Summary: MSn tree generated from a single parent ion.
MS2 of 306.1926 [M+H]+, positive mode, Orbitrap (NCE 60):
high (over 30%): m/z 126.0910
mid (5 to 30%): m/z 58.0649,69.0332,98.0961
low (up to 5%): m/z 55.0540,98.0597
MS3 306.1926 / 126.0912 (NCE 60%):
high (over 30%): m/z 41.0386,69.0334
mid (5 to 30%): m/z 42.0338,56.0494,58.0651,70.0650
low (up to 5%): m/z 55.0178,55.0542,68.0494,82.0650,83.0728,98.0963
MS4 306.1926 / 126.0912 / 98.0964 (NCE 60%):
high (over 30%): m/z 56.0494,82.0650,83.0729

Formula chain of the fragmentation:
C15H24N5O2+, minus C8H12N4O gives C7H12NO+, minus CO gives C6H12N+
formula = C15H23N5O2
smiles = CCC(C(=O)N1CC(n2nc(C)nc2C)C1)N1CCCC1=O
